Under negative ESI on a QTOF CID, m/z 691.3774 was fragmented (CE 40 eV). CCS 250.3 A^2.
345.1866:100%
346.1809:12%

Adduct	[2M-H]-
Formula	C16H30N2O4S
